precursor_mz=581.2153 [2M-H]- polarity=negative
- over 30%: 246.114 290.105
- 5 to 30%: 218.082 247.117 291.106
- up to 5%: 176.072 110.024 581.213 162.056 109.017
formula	C15H17NO5
fragments	290.105 C15H16NO5-, 246.114 C14H16NO3-, 218.082 C12H12NO3-
rdbe	8
groups	carboxylic acid, amide, furan
smiles	O=C(O)c1ccc(C(=O)NC2C3CCOC3C23CCC3)o1
instrument	Bruker timsTOF Pro 2
collision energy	stepped 20/40/60 eV
ccs	240.7
